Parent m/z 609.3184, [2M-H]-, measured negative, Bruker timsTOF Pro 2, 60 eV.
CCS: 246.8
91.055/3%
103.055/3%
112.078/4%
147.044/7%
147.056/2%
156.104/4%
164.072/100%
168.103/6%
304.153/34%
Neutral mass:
305.1627
Which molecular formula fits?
C17H23NO4
Key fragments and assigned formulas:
304.153 C17H22NO4-, 168.103 C9H14NO2-, 164.072 C9H10NO2-, 147.044 C9H7O2-, 112.078 C6H10NO-
Suggested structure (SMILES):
CC1CCC(CCC(=O)NC(Cc2ccccc2)C(=O)O)O1
